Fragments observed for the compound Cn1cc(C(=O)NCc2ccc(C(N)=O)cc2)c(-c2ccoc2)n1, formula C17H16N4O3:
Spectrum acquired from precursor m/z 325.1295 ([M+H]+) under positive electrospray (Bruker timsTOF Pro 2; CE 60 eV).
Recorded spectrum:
strong (>30%): 106.065 147.056
medium (5-30%): 77.039 79.055 92.050 106.030 119.061 175.050
